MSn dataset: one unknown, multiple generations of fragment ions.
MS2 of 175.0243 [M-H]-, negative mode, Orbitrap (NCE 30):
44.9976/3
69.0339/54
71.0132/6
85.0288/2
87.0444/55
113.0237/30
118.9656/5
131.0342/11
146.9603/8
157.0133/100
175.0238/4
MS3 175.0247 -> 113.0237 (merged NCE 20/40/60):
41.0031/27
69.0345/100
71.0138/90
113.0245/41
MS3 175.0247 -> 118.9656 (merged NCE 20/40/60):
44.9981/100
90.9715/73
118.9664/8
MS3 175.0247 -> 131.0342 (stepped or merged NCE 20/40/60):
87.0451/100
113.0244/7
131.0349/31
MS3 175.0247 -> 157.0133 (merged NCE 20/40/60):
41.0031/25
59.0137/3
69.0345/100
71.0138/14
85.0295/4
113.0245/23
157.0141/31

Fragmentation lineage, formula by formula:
C6H7O6- -(CH2O3)-> C5H5O3-
C6H7O6- -(CO2)-> C5H7O4-
C6H7O6- -(H2O)-> C6H5O5-
Q: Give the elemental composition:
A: C6H8O6
Q: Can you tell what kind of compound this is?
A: Carboxylic acids and derivatives
Q: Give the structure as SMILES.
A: C(=O)(O)C(CC(=O)O)CC(=O)O
Q: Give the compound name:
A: Tricarballylic acid
